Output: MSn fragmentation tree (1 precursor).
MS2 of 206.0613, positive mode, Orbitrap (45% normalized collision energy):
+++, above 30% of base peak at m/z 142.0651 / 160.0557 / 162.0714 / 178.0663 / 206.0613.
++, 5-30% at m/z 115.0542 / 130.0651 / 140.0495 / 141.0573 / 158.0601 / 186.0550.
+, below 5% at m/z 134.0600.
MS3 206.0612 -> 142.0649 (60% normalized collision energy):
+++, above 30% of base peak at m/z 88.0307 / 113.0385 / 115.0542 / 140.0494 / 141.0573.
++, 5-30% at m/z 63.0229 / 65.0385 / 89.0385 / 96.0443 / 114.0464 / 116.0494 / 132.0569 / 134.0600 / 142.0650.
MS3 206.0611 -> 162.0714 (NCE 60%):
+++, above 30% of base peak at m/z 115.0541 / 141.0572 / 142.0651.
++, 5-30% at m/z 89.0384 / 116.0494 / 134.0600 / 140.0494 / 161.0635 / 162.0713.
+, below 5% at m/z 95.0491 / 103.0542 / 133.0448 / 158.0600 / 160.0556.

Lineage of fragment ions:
C11H9FNO2+ -(CHFO2)-> C10H8N+
C11H9FNO2+ -(CO2)-> C10H9FN+
Which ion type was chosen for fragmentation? [M+H]+
Formula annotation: C11H8FNO2
In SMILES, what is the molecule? Cc1cc(F)c2ncc(C(=O)O)cc2c1
Identified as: 8-fluoro-6-methylquinoline-3-carboxylic acid
